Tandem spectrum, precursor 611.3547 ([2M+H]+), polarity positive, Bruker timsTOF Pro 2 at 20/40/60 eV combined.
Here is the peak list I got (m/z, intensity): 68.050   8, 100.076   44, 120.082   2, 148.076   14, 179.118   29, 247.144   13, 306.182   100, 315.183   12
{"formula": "C16H23N3O3", "groups": "amide; methoxy; secondary amine; benzene ring; pyrrolidine", "smiles": "CNC(=O)c1ccc(CN(C)C(=O)C2CC(OC)CN2)cc1"}
